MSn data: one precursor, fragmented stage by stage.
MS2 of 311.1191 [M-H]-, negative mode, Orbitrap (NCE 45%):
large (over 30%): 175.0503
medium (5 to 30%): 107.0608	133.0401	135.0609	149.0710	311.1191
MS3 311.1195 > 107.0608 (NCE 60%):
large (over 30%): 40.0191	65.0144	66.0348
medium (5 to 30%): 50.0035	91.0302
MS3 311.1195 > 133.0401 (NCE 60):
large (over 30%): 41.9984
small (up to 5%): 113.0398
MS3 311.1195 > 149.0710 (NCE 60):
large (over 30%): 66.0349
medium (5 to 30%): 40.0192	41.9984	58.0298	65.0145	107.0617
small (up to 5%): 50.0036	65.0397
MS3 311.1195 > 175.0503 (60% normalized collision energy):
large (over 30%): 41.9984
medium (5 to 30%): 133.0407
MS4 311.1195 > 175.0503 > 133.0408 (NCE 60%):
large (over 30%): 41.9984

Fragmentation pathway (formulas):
C18H16FN2O2- -(C12H9FO2)-> C6H7N2-
C18H16FN2O2- -(C11H11FO)-> C7H5N2O-
C18H16FN2O2- -(C10H7FO)-> C8H9N2O-
C18H16FN2O2- -(C9H9F)-> C9H7N2O2- -(C2H2O)-> C7H5N2O-
1. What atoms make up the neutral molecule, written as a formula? C18H17FN2O2
2. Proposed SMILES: CC(=O)Nc1cccc(NC(=O)C2(c3ccc(F)cc3)CC2)c1
